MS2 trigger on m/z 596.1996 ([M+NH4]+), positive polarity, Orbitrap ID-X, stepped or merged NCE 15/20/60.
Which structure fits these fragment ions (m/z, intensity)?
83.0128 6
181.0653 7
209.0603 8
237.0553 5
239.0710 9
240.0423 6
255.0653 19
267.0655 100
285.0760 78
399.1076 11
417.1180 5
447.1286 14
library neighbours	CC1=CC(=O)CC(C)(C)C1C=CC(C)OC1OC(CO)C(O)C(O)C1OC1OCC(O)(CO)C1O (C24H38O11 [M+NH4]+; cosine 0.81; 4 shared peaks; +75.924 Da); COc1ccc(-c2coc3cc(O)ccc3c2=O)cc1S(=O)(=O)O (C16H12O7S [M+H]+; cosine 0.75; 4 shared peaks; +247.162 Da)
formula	C27H30O14
fragments	285.0760 C16H13O5+, 267.0655 C16H11O4+, 255.0653 C15H11O4+
smiles	COc1c(CO)c(OC2OC(COC3OCC(O)C(O)C3O)C(O)C(O)C2O)cc2c1C(=O)c1ccccc1C2=O
name	damnacanthol-3-O-beta-primeveroside
